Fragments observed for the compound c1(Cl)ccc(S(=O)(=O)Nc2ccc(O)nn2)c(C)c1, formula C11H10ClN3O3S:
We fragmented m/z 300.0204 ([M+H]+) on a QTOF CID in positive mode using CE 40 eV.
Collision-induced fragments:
89.0393; 103 | 99.0002; 55 | 111.0432; 151 | 125.0158; 1000 | 177.0341; 23
